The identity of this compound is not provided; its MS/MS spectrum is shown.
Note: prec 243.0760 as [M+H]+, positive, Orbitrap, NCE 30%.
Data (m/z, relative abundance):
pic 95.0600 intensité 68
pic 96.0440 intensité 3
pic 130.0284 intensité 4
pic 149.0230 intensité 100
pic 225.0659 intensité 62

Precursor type [M+H]+; M(neutral) = 243.0760 - 1.0073 = 242.0687 Da.
With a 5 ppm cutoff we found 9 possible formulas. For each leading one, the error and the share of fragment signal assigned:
C11H12F2N2S -0.8 ppm, 71%
C13H10N2O3 -1.7 ppm, 100%
C7H11N6O2P +2.5 ppm, 31%
C5H12ClFN6O2 -2.9 ppm, 70%
Unlike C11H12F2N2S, C13H10N2O3 can explain m/z 225.0659, namely as C13H9N2O2+.
Fragment-based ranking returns C13H10N2O3; error = -1.7 ppm, RDBE = 10.
Annotated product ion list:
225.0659 C13H9N2O2+, loss of water (H2O)
149.0230 C8H5O3+, loss of C5H6N2
130.0284 C8H4NO+, loss of C5H7NO2
95.0600 C5H7N2+, loss of C8H4O3
Cleavage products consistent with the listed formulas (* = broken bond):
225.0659 *C(=O)c1ccccc1C(=O)Nc1ccccn1
149.0230 *C(=O)c1ccccc1C(=O)O
95.0600 *Nc1ccccn1
The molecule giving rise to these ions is O=C(O)c1ccccc1C(=O)Nc1ccccn1 (C13H10N2O3).
